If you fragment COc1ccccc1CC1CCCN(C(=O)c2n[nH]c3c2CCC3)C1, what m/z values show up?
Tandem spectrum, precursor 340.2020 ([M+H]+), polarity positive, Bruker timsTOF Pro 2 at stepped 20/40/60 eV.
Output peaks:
[77.0394 [38] [C6H5+] 91.0547 [43] [C7H7+] 121.0658 [68] [C8H9O+] 135.0564 [838] [C7H7N2O+] 206.1550 [217] [C13H20NO+] 340.2027 [1000] [C20H26N3O2+]]
CCS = 176.2
